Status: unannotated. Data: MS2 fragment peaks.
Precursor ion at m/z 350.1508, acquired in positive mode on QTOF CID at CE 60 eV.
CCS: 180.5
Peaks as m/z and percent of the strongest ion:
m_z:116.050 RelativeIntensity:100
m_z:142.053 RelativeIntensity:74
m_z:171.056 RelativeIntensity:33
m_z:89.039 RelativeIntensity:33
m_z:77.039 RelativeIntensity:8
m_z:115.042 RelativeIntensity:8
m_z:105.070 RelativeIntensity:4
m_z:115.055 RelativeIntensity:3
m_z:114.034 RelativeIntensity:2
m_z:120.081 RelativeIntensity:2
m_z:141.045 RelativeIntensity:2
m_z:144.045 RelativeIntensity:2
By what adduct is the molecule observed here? [M+H]+. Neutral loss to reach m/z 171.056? C10H13NO2. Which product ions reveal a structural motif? 77.039 = phenyl. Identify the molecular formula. C20H19N3O3. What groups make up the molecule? ester, amide, methoxy, benzene ring, pyrazole. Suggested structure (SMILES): COC(=O)c1cc(C(=O)Nc2c(C)cccc2C)n(-c2ccccc2)n1.
